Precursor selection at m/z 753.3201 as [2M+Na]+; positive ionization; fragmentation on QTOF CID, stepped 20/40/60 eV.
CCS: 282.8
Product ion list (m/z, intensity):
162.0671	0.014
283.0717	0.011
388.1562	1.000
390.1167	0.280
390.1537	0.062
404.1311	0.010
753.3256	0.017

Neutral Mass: 365.1661
Formula: C19H27NO4S
Smiles: CCc1ccc(C(=O)N2CCC(OCC3CC3)CC2)cc1S(C)(=O)=O
